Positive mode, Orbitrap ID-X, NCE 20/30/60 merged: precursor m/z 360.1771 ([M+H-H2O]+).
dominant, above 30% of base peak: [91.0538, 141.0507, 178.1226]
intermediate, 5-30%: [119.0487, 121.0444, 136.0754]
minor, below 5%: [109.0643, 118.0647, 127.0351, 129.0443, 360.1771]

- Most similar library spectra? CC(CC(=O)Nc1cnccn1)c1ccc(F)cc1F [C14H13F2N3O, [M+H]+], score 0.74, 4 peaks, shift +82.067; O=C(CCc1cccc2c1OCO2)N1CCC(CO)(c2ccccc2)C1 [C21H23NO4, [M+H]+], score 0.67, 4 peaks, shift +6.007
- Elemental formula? C21H25F2NO3
- Which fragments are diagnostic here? 91.0538 = benzyl/tropylium
- Anyone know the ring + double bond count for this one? 9
- Functional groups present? amide, alcohol, benzene ring, aryl fluoride
- Structural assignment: CC(C)Oc1ccc(C(O)CNC(=O)CC(C)c2ccc(F)cc2F)cc1
